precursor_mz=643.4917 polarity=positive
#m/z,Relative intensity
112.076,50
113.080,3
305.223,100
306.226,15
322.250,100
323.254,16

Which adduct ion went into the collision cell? [2M+H]+. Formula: C18H31N3O2. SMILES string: NC(=O)N1CCC(C(=O)NC2CCC3(CCCCC3)CC2)CC1. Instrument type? Bruker timsTOF Pro 2. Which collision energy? 40 eV. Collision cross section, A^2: 271.3.
